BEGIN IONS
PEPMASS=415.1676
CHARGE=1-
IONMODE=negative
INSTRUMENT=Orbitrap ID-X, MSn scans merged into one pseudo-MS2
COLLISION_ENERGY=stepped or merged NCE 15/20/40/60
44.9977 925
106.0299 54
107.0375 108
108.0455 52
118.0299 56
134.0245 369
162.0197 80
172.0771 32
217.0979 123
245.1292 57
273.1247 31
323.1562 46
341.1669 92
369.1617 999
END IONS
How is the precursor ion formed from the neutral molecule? [M+HCOO]-
Neutral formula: C21H23FN2O3
Assign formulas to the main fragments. 369.1617 C21H22FN2O3-, 341.1669 C20H22FN2O2-, 245.1292 C14H17N2O2-, 217.0979 C12H13N2O2-, 162.0197 C8H4NO3-, 134.0245 C7H4NO2-, 107.0375 C6H5NO-, 44.9977 CHO2-
Annotated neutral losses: CH2O2 (formic acid from the adduct) to 369.1617
Putative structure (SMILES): CC(c1ccccc1F)N1CCC(C(=O)Nc2ccc3c(c2)OCO3)CC1
